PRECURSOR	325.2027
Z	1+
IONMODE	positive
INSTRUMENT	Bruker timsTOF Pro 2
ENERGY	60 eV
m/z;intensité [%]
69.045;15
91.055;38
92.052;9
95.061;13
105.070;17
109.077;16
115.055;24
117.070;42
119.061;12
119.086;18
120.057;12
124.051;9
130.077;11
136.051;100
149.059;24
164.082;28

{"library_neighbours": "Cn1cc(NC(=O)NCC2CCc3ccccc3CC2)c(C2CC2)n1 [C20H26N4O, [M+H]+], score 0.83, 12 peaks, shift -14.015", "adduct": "[M+H]+", "formula": "C19H24N4O", "fragments": "136.051 C6H6N3O+; 117.070 C9H9+; 91.055 C7H7+", "groups": "urea, benzene ring, pyrazole", "smiles": "Cn1cc(NC(=O)N2CCCc3ccccc3CC2)c(C2CC2)n1"}
